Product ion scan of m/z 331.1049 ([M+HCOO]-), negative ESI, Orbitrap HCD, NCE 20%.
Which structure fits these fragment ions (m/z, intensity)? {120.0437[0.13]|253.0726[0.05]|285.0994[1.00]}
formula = C14H14N4O3
smiles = COc1cc2c(cc1CNc1n[nH]c(C)c1C#N)OCO2
